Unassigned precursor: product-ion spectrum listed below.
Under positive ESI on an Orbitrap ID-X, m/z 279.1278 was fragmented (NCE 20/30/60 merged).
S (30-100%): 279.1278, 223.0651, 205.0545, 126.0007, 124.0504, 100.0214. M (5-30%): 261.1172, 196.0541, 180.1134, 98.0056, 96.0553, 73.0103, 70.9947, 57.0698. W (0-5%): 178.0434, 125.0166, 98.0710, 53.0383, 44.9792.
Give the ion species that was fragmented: [M+H]+
Which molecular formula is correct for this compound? C13H18N4OS
Connectivity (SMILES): CCC(C)n1nc(NC(=O)c2scnc2C)cc1C
